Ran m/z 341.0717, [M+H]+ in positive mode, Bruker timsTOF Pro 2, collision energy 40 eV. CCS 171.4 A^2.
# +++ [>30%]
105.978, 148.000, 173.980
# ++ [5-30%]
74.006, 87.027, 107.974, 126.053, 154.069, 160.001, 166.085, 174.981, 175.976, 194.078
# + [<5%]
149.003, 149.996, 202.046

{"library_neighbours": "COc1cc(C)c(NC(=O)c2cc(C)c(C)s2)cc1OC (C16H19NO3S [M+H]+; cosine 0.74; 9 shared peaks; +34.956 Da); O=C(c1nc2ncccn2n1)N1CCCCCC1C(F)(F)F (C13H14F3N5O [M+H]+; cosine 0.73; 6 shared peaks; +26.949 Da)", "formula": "C11H15F3N4OS2", "name": "3-cyclobutyl-1-[3-(methylsulfanyl)-1,2,4-thiadiazol-5-yl]-3-(3,3,3-trifluoropropyl)urea", "smiles": "c1(NC(=O)N(CCC(F)(F)F)C2CCC2)nc(SC)ns1"}
